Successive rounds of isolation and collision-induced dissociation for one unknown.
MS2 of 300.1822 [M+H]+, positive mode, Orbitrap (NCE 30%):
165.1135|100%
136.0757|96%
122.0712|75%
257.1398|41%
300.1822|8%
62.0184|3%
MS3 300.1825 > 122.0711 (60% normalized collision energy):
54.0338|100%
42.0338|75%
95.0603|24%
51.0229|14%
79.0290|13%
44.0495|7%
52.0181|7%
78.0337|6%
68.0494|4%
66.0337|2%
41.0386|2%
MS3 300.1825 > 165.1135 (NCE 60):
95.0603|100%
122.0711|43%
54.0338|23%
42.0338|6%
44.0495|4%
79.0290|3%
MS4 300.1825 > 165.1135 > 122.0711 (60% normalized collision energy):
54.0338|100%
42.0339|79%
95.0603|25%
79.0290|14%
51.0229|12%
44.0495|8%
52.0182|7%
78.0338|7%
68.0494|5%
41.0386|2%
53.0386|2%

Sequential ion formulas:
C16H22N5O+ -(C10H14N2O)-> C6H8N3+
C16H22N5O+ -(C8H9NO)-> C8H13N4+ -(C2H5N)-> C6H8N3+
Q: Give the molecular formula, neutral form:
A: C16H21N5O
Q: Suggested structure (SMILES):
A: Cc1cc(C)c(CNc2ncnc3c2CN(C)CC3)c(=O)[nH]1
